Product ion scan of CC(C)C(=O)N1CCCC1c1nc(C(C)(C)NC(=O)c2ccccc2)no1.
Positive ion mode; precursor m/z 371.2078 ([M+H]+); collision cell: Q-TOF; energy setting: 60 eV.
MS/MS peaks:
(70.066,8) "C4H8N+";(77.040,53) "C6H5+";(105.034,100) "C7H5O+"
Collision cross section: 189.0
